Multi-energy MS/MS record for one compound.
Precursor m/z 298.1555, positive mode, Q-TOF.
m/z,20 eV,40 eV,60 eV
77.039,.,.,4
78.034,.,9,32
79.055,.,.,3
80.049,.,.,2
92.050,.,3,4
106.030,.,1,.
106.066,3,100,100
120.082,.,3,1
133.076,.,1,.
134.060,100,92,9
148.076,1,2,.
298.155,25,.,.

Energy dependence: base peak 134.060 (C8H8NO+) at low CE -> 106.066 (C7H8N+) at high CE.
Which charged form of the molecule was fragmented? [M+H]+
Major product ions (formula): 134.060 C8H8NO+, 106.066 C7H8N+, 78.034 C5H4N+
Anyone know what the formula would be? C17H19N3O2
Proposed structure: O=C(CCc1ccccn1)NC1CCOC1c1cccnc1
Exam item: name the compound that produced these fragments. 3-(pyridin-2-yl)-N-[(2R,3S)-2-(pyridin-3-yl)oxolan-3-yl]propanamide
